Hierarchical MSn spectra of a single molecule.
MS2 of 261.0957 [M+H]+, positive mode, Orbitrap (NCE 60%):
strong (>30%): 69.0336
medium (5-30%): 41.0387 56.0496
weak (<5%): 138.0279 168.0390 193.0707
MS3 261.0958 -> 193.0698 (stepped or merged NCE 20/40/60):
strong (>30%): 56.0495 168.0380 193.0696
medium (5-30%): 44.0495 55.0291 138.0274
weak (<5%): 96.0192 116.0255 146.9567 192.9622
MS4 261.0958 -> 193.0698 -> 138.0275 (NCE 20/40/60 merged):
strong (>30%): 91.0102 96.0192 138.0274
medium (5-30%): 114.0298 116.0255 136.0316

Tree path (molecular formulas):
C10H12F3N4O+ -(C4H4O)-> C6H8F3N4+ -(C3H5N)-> C3H3F3N3+
{"formula": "C10H11F3N4O", "smiles": "O=C(C1CC1)N1CCn2c(nnc2C(F)(F)F)C1"}
